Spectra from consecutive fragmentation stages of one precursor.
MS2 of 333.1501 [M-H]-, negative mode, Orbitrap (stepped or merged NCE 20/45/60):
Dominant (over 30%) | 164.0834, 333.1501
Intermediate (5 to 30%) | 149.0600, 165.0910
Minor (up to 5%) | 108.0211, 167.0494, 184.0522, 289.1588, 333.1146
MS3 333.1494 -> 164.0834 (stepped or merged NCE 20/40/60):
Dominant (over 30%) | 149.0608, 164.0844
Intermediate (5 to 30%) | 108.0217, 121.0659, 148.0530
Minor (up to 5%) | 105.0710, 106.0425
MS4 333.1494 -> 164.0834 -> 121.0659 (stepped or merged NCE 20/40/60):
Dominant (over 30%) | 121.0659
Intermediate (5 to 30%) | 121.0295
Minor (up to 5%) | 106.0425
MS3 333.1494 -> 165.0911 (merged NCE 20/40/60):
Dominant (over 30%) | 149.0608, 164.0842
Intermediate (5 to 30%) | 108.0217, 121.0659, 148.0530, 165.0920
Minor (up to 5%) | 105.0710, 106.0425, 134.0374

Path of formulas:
C22H21O3- -(C12H9O)-> C10H12O2- -(C2H3O)-> C8H9O-
C22H21O3- -(C12H8O)-> C10H13O2-
Candidate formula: C22H22O3
What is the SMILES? CC(C)(C)c1cc(OC(=O)Cc2cccc3ccccc23)ccc1O
